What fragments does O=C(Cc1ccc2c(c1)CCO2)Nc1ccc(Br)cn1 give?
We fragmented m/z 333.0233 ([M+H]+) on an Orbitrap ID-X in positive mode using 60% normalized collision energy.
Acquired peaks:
94.0522 [0.15] [C5H6N2+] 105.0695 [0.05] [C8H9+] 133.0645 [1.00] [C9H9O+] 172.9709 [0.93] [C5H6BrN2+]
173.9549 [0.05]
